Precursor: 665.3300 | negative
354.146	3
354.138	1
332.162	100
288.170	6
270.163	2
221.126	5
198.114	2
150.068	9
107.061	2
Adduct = [2M-H]-
Neutral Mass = 333.1689
Formula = C17H23N3O4
Fragments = 332.162 C17H22N3O4-; 288.170 C16H22N3O2-; 150.068 C7H8N3O-
Smiles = C1CC(C2CCC(C(=O)O)O2)CCN1C(=O)c1cc(C2CC2)[nH]n1
Instrument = Bruker timsTOF Pro 2
Collision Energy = 60 eV
Ccs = 256.4
